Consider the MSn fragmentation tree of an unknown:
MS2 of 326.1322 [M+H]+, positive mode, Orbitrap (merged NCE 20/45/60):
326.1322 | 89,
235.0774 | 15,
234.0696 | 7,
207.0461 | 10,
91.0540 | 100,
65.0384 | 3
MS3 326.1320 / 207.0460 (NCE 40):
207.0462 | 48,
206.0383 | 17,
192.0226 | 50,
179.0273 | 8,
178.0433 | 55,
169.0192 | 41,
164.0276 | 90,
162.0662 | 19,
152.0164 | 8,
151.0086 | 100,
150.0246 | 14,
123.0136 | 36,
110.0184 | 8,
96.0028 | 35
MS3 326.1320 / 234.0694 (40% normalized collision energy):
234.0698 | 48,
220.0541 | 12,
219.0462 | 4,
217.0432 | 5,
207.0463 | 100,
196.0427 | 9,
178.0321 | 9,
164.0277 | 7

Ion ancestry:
C18H20N3OS+, minus C9H11 gives C9H9N3OS+
C18H20N3OS+, minus C7H8 gives C11H12N3OS+
- Molecular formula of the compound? C18H19N3OS
- Give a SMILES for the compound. Cn1c(NCc2ccccc2)nc2sc3c(c2c1=O)CCCC3
